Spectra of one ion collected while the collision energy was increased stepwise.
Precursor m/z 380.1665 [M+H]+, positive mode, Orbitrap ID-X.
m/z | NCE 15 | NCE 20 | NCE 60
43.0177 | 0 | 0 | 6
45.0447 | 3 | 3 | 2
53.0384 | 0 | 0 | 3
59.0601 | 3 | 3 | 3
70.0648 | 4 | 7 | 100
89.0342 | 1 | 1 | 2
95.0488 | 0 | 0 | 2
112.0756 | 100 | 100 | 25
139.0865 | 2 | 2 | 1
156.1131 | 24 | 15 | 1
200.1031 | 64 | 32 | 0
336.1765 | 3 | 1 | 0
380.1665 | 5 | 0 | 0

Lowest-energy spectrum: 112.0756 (C6H10NO+) on top. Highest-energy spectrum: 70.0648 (C4H8N+) on top.
Formula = C14H25N3O9
Class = Carbohydrates and carbohydrate conjugates
Name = Kasuminl
Smiles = CC1OC(OC2C(O)C(O)C(O)C(O)C2O)C(N)CC1N=C(N)C(=O)O
